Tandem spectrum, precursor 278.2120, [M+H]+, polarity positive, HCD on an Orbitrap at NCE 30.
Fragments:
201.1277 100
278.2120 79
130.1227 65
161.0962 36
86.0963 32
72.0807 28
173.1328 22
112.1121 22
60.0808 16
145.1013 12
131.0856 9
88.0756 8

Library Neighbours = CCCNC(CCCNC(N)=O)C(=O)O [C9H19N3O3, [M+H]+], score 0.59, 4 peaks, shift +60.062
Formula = C17H27NO2
Rdbe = 5
Name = Zenidolol
Smiles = Cc1ccc(OCC(O)C(C)NC(C)C)c2c1CCC2
